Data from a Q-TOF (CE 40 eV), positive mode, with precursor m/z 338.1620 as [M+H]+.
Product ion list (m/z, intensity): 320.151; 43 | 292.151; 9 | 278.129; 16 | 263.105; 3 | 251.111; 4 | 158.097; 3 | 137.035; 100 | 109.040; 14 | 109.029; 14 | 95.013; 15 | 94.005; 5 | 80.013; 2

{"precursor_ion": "C18H20N5O2+", "fragments": "320.151 C18H18N5O+; 137.035 C6H5N2O2+; 109.040 C5H5N2O+", "neutral_losses": "H2O (water) to 320.151", "formula": "C18H19N5O2", "rdbe": "12", "groups": "amide, benzene ring, pyrazole", "smiles": "Cc1cc(C)c(-c2cc(NC(=O)c3ccc(=O)n(C)n3)[nH]n2)cc1C"}
